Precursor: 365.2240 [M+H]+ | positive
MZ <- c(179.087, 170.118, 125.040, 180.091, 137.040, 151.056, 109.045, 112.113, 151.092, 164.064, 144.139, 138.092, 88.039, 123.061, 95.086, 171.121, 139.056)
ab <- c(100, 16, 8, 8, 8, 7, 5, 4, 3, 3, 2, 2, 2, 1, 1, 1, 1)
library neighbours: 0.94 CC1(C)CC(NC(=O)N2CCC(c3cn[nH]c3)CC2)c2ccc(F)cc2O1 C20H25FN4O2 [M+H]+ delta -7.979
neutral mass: 364.2162
candidate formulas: C22H33ClO2 (-0.5 ppm), C20H29FN2O3 (+1.4 ppm), C10H27F3N8O3 (+2.5 ppm), C15H32N4O4S (+6.3 ppm), C18H37O3PS (-9.3 ppm); 34 CHNOPSFCl formulas within 10 ppm
formula: C20H29FN2O3
diagnostic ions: 109.045 = fluorobenzyl
smiles: COCC1(C)CCN(C(=O)NC2CC(C)(C)Oc3cc(F)ccc32)CC1
instrument: Bruker timsTOF Pro 2
collision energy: 40 eV
ccs: 191.5
